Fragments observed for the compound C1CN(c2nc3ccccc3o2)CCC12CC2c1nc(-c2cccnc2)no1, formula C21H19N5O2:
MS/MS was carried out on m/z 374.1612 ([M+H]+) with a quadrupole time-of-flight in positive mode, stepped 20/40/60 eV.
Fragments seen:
# s [over 30%]
374.163	147.056
# m [5 to 30%]
120.057
# w [up to 5%]
135.056	255.114	77.040	93.071	228.114
Collision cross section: 187.9
